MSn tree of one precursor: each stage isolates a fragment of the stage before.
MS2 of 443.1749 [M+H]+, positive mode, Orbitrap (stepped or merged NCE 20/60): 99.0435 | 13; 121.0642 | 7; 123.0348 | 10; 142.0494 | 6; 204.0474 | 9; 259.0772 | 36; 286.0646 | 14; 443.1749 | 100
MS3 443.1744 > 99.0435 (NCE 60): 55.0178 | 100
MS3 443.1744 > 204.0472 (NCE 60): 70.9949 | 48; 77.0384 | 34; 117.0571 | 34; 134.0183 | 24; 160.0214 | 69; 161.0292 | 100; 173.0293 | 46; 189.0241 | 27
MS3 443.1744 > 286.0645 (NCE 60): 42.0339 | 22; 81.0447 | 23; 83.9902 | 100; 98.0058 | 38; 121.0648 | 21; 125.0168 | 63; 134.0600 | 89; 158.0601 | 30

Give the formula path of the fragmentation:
C22H27N4O4S+ -(C17H20N4O2S)-> C5H7O2+
C22H27N4O4S+ -(C8H15NO2)-> C14H12N3O2S+
- Which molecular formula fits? C22H26N4O4S
- Which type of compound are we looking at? Azoles
- Top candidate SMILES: O(C)c1ccc(-n2c(N(C)C)nc3cc(C(=O)N4CCC5(CC4)OCCO5)sc32)cc1
